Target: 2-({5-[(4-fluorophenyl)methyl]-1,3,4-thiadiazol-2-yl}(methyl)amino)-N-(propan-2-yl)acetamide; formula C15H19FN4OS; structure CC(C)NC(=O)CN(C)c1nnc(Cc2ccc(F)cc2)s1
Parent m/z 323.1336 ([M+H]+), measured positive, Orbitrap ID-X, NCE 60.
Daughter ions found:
{"peaks": [[109.0444,100],[193.0229,16],[236.0654,3],[163.0664,3]]}
